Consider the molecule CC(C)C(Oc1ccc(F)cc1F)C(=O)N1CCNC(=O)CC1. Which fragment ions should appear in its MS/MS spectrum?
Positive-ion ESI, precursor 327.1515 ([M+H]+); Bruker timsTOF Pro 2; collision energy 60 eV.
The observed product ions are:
m/z  rel. int.  ion
69.033  10  C4H5O+
86.060  39  C4H8NO+
98.060  23  C5H8NO+
99.056  23  C4H7N2O+
101.020  100  C5H3F2+
111.092  10  C6H11N2+
112.076  35  C6H10NO+
113.020  8  C6H3F2+
115.035  10  C6H5F2+
126.037  13
129.015  74  C6H3F2O+
143.031  11  C7H5F2O+
CCS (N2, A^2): 171.4
